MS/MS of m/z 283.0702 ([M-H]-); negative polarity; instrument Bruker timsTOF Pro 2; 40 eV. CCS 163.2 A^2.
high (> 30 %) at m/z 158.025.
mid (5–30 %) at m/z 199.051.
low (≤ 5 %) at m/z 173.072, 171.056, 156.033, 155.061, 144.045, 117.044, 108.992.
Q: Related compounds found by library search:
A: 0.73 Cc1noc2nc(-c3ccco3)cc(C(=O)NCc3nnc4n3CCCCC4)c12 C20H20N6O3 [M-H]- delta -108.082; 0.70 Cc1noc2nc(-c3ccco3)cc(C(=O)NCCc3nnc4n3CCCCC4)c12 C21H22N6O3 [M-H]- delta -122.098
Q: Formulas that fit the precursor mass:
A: C13H11F3N2O2 (+0.8 ppm), C6H11F3N8S (-1.7 ppm), C19H9FN2 (+8.8 ppm); 39 CHNOPSFCl formulas within 10 ppm
Q: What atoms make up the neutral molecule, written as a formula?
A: C13H11F3N2O2
Q: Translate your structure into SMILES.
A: o1cc(C)nc1-c1cccc(NC(=O)CC(F)(F)F)c1
